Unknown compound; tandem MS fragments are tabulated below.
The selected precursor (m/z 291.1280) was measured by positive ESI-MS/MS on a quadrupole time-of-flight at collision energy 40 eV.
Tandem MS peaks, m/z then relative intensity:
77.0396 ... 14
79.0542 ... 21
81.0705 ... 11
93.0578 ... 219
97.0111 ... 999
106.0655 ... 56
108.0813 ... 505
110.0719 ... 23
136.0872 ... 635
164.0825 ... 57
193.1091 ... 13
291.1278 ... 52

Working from [M+H]+: M = 291.1280 - 1.0073 = 290.1207 Da.
Formula: C14H18N4OS, +2.0 ppm, RDBE 8 (one of 29 candidates at 10 ppm).
Major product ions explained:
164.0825 C8H10N3O+, loss of C6H9NS
136.0872 C7H10N3+, loss of C7H9NOS
108.0813 C7H10N+, loss of C7H9N3OS
106.0655 C7H8N+, loss of C7H11N3OS
97.0111 C5H5S+, loss of C9H14N4O
93.0578 C6H7N+, loss of C8H12N3OS
Q: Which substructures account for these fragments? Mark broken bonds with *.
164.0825 *C(=O)C1CCc2nnn(C)c2C1
136.0872 *C1CCc2nnn(C)c2C1
97.0111 *Cc1ccsc1
Structure: CN(Cc1ccsc1)C(=O)C1CCc2nnn(C)c2C1 (C14H18N4OS).
